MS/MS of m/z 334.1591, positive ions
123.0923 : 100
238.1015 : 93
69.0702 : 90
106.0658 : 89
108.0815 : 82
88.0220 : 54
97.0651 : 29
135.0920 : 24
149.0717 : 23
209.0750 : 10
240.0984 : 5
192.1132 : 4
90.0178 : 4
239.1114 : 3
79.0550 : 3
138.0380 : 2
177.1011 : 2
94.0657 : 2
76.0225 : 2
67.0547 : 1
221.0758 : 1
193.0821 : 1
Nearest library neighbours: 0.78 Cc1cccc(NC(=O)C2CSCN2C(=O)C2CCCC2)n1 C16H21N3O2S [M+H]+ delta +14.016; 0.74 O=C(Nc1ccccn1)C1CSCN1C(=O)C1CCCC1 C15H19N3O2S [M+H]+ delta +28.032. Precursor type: [M+H]+. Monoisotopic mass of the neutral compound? 333.1511. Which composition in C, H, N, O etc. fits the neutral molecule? C17H23N3O2S. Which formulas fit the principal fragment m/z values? 238.1015 C11H16N3OS+, 123.0923 C7H11N2+, 108.0815 C7H10N+, 106.0658 C7H8N+, 69.0702 C5H9+. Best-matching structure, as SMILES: Cc1ccc(CNC(=O)C2CSCN2C(=O)C2CCCC2)cn1. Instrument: Bruker timsTOF Pro 2. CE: 40 eV. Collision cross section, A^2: 179.7.
